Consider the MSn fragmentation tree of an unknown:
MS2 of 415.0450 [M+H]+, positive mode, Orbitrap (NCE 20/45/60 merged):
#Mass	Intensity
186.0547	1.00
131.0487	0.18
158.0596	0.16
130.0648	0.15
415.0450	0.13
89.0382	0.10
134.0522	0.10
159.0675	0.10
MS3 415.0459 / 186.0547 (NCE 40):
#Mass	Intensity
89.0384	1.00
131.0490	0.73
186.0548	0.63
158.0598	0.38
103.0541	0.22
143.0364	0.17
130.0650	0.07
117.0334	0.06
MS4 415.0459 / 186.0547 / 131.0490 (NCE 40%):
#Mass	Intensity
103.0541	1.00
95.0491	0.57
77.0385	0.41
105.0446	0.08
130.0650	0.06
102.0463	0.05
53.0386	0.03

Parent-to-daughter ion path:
C20H17BrFN2O2+, minus C9H9BrFN gives C11H8NO2+, minus C2HNO gives C9H7O+
Formula: C20H16BrFN2O2
Smiles: Cn1cc(C(=O)NC2CC2c2ccc(Br)c(F)c2)c2ccccc2c1=O
